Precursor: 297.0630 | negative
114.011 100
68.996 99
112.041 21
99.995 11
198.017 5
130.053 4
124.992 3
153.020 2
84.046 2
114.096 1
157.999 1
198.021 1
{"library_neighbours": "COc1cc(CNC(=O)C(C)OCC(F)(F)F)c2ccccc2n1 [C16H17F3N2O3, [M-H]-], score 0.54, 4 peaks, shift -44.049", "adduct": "[M-H]-", "formula": "C11H14ClF3N2O2", "fragments": "114.011 C5H5ClN-; 112.041 C5H6NO2-; 68.996 CF3-", "groups": "amide, alcohol, trifluoromethyl, aryl chloride", "smiles": "CCC(NC(=O)c1cc(Cl)cn1C)C(O)C(F)(F)F", "instrument": "Bruker timsTOF Pro 2", "collision_energy": "60 eV", "ccs": "159.4"}
